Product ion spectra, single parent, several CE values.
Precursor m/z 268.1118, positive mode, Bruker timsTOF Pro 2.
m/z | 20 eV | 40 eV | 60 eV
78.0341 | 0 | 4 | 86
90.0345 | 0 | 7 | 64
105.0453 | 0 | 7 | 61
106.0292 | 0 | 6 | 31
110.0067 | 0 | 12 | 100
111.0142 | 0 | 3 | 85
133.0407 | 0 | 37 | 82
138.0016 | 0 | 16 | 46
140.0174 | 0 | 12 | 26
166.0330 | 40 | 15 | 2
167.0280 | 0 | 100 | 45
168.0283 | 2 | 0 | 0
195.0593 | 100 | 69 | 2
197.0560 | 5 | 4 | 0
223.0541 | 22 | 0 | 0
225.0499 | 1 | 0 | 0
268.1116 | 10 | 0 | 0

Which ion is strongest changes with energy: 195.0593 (C9H11N2OS+) at the low end, 110.0067 (C5H4NS+) at the high end.
Adduct	[M+H]+
Fragments	223.0541 C10H11N2O2S+, 195.0593 C9H11N2OS+, 167.0280 C7H7N2OS+, 166.0330 C8H8NOS+, 140.0174 C6H6NOS+, 138.0016 C6H4NOS+, 133.0407 C7H5N2O+, 111.0142 C5H5NS+
Formula	C12H17N3O2S
Smiles	CCSc1ccc(C(=O)NCC(=O)N(C)C)cn1
